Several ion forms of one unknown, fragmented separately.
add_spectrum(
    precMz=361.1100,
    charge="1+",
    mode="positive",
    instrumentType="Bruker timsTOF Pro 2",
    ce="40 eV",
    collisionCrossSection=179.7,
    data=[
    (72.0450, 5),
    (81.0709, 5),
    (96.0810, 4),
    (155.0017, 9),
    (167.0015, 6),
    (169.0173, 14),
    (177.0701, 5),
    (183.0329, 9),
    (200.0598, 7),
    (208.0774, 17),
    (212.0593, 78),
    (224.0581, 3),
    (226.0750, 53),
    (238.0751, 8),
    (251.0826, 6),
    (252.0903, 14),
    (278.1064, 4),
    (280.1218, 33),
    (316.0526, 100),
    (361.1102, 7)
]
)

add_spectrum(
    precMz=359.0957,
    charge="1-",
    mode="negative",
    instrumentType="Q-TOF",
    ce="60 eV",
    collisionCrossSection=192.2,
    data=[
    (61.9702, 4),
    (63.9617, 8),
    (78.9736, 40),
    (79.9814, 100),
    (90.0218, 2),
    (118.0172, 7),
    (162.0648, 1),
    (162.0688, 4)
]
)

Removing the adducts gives 360.1027 from 361.1100 as [M+H]+, 360.1030 from 359.0957 as [M-H]-.
FORMULA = C14H21ClN4O3S
FRAGMENTS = from the [M-H]- precursor, 79.9814 H2NO2S-, 78.9736 HNO2S-, 63.9617 O2S-, 61.9702 NOS-
SMILES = CN(C)C(=O)c1cnc(N2CCC(CS(N)(=O)=O)CC2)c(Cl)c1
